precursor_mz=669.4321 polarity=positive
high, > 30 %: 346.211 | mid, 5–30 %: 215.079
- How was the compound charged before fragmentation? [2M+Na]+
- State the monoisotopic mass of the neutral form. 323.2209
- MolecularFormula: C17H29N3O3
- Structure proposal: CCC(CC)C(O)CNC(=O)c1c(C)nc(C(C)(C)C)[nH]c1=O
- What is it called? 2-tert-butyl-N-(3-ethyl-2-hydroxypentyl)-4-methyl-6-oxo-1,6-dihydropyrimidine-5-carboxamide
- Instrument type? Bruker timsTOF Pro 2
- Energy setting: stepped 20/40/60 eV
- CCS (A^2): 266.9
